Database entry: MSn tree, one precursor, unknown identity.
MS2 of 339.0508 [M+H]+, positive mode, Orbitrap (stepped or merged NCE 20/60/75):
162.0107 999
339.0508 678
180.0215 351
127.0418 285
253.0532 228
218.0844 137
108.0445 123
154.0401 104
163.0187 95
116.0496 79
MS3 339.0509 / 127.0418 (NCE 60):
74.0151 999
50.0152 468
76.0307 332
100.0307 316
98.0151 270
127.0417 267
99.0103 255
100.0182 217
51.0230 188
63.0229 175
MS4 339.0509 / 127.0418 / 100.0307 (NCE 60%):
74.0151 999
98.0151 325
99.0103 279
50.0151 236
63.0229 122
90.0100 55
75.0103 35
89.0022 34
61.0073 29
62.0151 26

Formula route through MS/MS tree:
C16H11ClF3N2O+, minus C7H6ClF3NO gives C9H5N+, minus CHN gives C8H4+
{"formula": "C16H10ClF3N2O", "class": "Organoheterocyclic compounds > Quinolines and derivatives > Aminoquinolines and derivatives", "smiles": "FC(F)(F)Oc1ccc(Nc2ccc3cccc(Cl)c3n2)cc1"}
